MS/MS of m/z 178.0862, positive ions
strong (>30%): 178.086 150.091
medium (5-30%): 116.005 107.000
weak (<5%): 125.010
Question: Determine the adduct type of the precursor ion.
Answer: [M+H]+
Question: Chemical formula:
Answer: C10H11NO2
Question: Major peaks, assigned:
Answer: 150.091 C9H12NO+
Question: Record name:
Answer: 5,6,7,8-tetrahydroisoquinoline-3-carboxylic acid
Question: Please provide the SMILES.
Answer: C1CCc2cnc(C(=O)O)cc2C1
Question: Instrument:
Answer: Orbitrap ID-X
Question: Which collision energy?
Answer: 20% (normalized)
